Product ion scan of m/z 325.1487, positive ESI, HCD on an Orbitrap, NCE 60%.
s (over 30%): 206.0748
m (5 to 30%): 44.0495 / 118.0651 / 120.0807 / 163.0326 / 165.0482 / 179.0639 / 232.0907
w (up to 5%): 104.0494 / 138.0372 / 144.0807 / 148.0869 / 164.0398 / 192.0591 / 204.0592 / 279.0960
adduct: [M+H]+
formula: C18H20N4S
smiles: Cc1sc2ncnc(N3CCN(c4ccccc4)CC3)c2c1C
